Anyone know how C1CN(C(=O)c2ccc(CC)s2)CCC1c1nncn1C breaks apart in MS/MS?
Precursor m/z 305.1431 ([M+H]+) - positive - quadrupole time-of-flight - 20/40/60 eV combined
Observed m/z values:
**tall (> 30 %)** 139.022 [C7H7OS+] 193.109 [C9H13N4O+]
**medium (5–30 %)** 77.039 96.003 [C5H4S+] 123.998 141.019 150.103 [C8H12N3+] 305.144 [C15H21N4OS+]
**short (≤ 5 %)** 67.054 [C5H7+] 78.046 111.027 [C6H7S+] 122.072 [C6H8N3+] 123.080
